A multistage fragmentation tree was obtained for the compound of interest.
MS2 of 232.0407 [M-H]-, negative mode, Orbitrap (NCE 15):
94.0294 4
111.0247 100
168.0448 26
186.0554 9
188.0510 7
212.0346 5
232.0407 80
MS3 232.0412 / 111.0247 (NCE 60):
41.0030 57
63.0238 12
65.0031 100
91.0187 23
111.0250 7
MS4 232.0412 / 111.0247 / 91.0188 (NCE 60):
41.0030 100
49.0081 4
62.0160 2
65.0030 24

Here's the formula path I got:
C12H7FNO3-, minus C6H3NO2 gives C6H4FO-, minus FH gives C6H3O-
formula: C12H8FNO3
smiles: O=C(O)c1ccnc(Oc2ccccc2F)c1
